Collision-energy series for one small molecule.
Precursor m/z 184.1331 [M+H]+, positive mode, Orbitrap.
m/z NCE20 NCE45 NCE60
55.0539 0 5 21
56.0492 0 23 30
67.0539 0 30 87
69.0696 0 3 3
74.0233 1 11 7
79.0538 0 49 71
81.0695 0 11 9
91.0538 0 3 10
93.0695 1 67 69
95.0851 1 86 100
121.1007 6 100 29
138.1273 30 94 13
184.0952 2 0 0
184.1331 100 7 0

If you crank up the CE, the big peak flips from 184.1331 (C10H18NO2+) to 95.0851 (C7H11+).
Q: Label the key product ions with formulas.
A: 138.1273 C9H16N+; 121.1007 C9H13+; 95.0851 C7H11+; 93.0695 C7H9+; 91.0538 C7H7+; 81.0695 C6H9+; 79.0538 C6H7+; 74.0233 C2H4NO2+
Q: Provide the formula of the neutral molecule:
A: C10H17NO2
Q: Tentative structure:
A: O=C(O)C1CCC2CCCCC2N1
